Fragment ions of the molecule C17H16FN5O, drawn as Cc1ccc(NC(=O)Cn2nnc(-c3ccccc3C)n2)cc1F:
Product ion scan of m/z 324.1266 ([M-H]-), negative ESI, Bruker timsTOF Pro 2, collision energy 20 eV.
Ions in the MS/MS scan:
strong (>30%): 324.127 [C17H15FN5O-] 173.084 [C9H9N4-] 159.068 [C8H7N4-] 116.051 [C8H6N-]
medium (5-30%): 296.120 124.057 [C7H7FN-] 131.061 179.063 118.065 [C8H8N-] 133.065 [C9H9O-] 143.051 268.114
CCS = 182.8
